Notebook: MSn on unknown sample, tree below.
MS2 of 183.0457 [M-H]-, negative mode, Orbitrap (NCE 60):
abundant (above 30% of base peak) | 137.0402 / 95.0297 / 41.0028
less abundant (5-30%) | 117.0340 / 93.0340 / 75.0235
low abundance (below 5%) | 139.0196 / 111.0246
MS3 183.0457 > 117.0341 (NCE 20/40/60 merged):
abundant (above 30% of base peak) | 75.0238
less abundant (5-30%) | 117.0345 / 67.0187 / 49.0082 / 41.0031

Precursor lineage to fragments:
C9H8FO3- -(CH3FO2)-> C8H5O-
formula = C9H9FO3
smiles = CC(O)(C(=O)O)c1ccc(F)cc1
